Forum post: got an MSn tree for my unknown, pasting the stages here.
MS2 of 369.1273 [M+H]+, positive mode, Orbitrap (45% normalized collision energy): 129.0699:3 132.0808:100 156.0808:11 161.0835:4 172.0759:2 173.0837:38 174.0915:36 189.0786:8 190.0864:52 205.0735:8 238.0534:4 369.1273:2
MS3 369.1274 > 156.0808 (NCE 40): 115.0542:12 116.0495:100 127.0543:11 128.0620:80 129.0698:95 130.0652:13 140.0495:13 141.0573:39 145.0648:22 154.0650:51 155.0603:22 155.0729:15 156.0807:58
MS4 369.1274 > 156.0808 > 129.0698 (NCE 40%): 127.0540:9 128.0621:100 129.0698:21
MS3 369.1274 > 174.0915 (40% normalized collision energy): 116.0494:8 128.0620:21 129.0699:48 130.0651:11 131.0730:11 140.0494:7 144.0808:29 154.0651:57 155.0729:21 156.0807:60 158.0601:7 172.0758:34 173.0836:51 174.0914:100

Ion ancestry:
C20H21N2O3S+ -(C9H11NO3S)-> C11H10N+ -(CHN)-> C10H9+
C20H21N2O3S+ -(C9H9NO2S)-> C11H12NO+
Give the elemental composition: C20H20N2O3S. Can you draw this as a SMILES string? Cc1cc(=O)[nH]c2c(C)cc(S(=O)(=O)N3CCc4ccccc4C3)cc12.
